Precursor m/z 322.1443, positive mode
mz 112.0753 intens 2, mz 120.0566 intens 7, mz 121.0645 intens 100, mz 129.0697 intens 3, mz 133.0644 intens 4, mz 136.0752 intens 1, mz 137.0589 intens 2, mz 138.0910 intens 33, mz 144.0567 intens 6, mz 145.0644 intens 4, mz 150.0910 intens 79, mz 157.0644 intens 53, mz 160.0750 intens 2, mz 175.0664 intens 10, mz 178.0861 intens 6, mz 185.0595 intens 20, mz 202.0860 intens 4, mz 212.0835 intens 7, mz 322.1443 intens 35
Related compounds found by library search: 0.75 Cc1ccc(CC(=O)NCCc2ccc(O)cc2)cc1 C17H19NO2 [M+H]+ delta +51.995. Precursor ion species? [M+H]+. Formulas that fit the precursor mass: C20H19NO3 (+1.7 ppm), C17H20FNO4 (-1.9 ppm), C8H22F2N5O4P (-2.3 ppm), C9H22ClF2N5O3 (-2.8 ppm), C10H17F2N7O3 (+2.9 ppm); 20 CHNOPSFCl formulas within 5 ppm. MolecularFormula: C20H19NO3. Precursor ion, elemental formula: C20H20NO3+. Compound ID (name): N-[2-(3-hydroxyphenyl)ethyl]-2-(naphthalen-2-yloxy)acetamide. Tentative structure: O=C(COc1ccc2ccccc2c1)NCCc1cccc(O)c1. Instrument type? Orbitrap ID-X. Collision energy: NCE 20%.
